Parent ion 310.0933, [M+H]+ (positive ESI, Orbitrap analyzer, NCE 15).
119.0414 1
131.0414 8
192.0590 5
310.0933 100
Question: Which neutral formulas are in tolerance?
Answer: C13H13F2N5S (+0.2 ppm), C14H19Cl2F2N (-0.8 ppm), C11H15F3N3O2P (+2.0 ppm), C10H12ClN9O (+2.2 ppm), C12H17F2NO4S (+4.5 ppm); 25 CHNOPSFCl formulas within 5 ppm
Question: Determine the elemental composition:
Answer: C13H13F2N5S
Question: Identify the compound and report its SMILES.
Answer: Cc1sc2ncnc(NCc3nccn3C(F)F)c2c1C
